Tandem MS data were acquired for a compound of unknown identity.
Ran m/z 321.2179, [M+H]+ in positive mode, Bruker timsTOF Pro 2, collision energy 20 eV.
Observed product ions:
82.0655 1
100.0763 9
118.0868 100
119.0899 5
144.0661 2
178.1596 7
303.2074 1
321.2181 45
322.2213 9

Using [M+H]+, the arithmetic 321.2179 - 1.0073 gives 320.2106 Da for M.
A 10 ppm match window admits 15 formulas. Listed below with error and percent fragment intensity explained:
C15H29FN2O4 -1.6 ppm, 84%
C18H28N2O3 +2.0 ppm, 89%
C12H29N6O2P +5.2 ppm, 88%
C11H25FN8O2 +6.8 ppm, 88%
C15H32N2O3S -8.6 ppm, 87%
The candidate C18H28N2O3 wins on explained fragment intensity; error +2.0 ppm, RDBE 6.
Interpreting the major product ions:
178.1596 C12H20N+, loss of C6H9NO3
118.0868 C5H12NO2+, loss of C13H17NO
100.0763 C5H10NO+, loss of C13H19NO2
These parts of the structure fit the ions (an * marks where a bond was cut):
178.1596 *NCC(Cc1ccccc1)C(C)C
118.0868 *N1CC(O)CC1CO
We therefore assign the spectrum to CC(C)C(CNC(=O)N1CC(O)CC1CO)Cc1ccccc1, a compound of formula C18H28N2O3.
